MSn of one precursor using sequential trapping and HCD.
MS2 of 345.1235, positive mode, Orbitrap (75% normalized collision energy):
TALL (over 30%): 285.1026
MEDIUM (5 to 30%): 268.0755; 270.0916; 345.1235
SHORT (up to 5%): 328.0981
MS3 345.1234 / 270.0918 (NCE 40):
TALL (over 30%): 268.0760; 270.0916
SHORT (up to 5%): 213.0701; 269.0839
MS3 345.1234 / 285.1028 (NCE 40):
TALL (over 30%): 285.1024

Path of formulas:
C21H17N2O3+, minus C2H5NO2 gives C19H12NO+
C21H17N2O3+, minus C2H4O2 gives C19H13N2O+
1. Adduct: [M+H]+
2. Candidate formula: C21H16N2O3
3. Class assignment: Benzopyrans / 1-benzopyrans
4. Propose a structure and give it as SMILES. COC(=O)c1ccccc1-c1c2ccc(=N)cc-2oc2cc(N)ccc12
5. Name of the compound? Rhodamine 123 free base
